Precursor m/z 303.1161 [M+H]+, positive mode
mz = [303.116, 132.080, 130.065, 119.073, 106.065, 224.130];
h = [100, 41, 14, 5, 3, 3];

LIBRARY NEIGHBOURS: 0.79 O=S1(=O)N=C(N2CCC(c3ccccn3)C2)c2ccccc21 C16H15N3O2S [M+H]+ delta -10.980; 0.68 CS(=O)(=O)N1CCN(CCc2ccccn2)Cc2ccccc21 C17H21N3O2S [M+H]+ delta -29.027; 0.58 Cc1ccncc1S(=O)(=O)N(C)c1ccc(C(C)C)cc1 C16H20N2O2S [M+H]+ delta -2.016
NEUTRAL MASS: 302.1089
FORMULA: C16H18N2O2S
FRAGMENTS: 132.080 C9H10N+, 130.065 C9H8N+, 119.073 C8H9N+
SMILES: CS(=O)(=O)c1ccccc1N1CCCC1c1cccnc1
INSTRUMENT: Orbitrap ID-X
COLLISION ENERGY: 20% (normalized)
